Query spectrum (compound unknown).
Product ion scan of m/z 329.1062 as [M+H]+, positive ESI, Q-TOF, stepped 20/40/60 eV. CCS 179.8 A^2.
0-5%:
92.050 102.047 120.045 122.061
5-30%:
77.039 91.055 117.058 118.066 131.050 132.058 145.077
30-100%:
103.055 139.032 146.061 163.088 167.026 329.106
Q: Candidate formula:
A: C18H17ClN2O2
Q: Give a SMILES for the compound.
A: O=C(NC1CCOc2c(Cl)cccc21)c1cccnc1C1CC1
